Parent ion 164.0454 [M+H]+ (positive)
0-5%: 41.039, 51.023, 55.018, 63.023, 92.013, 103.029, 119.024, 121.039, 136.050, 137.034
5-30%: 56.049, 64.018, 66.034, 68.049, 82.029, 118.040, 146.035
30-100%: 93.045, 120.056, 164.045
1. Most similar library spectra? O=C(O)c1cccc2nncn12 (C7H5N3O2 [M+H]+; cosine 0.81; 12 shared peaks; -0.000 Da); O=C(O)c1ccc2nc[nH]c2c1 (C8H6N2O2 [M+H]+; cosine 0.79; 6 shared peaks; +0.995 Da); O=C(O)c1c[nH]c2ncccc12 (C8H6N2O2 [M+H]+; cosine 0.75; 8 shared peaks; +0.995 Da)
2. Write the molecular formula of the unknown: C7H5N3O2
3. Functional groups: carboxylic acid
4. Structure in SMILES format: O=C(O)c1ccc2cncnn12
5. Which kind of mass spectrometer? Orbitrap ID-X, MSn scans merged into one pseudo-MS2
6. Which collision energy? stepped or merged NCE 20/40/45/60
